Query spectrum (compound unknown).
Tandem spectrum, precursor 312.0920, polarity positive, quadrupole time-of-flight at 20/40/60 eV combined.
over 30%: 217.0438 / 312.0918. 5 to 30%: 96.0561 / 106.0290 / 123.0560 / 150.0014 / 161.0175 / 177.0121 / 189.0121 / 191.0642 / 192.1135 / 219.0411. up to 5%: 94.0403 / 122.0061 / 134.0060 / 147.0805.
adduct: [M+H]+
neutral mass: 311.0841
precursor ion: C15H14N5OS+
fragments: 217.0438 C11H9N2OS+; 189.0121 C9H5N2OS+; 161.0175 C8H5N2S+
formula: C15H13N5OS
rdbe: 12
groups: amide; aniline nitrogen; benzene ring; thiazole
smiles: Nc1nccnc1C(=O)Nc1ccc2nc(C3CC3)sc2c1
